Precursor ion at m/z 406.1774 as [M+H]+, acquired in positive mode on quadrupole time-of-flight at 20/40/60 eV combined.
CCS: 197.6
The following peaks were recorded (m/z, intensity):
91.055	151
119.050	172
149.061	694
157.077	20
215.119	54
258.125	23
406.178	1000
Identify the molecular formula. C23H23N3O4
Substructure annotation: amide, benzene ring, pyrazole
Tentative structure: N(C(=O)C1CCOC1c1cnn(-c2ccccc2)c1)C(C)c1ccc2c(c1)OCO2
